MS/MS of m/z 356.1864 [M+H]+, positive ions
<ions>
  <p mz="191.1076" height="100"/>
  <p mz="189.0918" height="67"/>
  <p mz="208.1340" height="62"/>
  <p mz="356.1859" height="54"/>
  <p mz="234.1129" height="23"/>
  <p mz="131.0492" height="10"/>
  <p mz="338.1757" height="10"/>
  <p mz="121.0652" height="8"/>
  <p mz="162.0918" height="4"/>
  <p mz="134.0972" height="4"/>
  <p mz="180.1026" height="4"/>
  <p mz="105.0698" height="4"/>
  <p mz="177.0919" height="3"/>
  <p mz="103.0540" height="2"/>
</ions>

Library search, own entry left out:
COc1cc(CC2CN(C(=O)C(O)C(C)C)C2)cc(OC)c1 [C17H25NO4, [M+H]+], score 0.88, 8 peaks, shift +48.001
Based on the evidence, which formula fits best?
C21H25NO4
Product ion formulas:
338.1757 C21H24NO3+, 234.1129 C13H16NO3+, 208.1340 C12H18NO2+, 191.1076 C12H15O2+, 189.0918 C12H13O2+, 162.0918 C10H12NO+, 131.0492 C9H7O+, 121.0652 C8H9O+
Which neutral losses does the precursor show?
H2O (water) to 338.1757
Output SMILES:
COc1cc(CC2CN(C(=O)C(O)Cc3ccccc3)C2)cc(OC)c1
Instrument:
Bruker timsTOF Pro 2
CE:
20 eV
Collision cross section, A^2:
180.0
